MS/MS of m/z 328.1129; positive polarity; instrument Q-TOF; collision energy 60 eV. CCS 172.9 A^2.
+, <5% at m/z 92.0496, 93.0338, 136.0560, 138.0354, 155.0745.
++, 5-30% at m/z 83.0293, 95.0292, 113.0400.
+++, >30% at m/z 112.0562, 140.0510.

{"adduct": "[M+H]+", "formula": "C14H18FN3O3S", "smiles": "COc1cc(F)ccc1N(C)S(=O)(=O)c1cn(C(C)C)cn1", "name": "N-(4-fluoro-2-methoxyphenyl)-N-methyl-1-(propan-2-yl)-1H-imidazole-4-sulfonamide"}
